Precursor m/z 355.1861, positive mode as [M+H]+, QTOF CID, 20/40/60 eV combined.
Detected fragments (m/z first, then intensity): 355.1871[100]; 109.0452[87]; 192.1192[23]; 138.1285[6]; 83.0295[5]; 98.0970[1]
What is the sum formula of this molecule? C18H27FN2O2S. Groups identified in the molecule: tertiary amine, sulfonamide, benzene ring, piperidine, pyrrolidine, aryl fluoride. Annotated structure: c1cc(CS(=O)(=O)N2CCCC(N3C(C)CCC3C)C2)ccc1F.
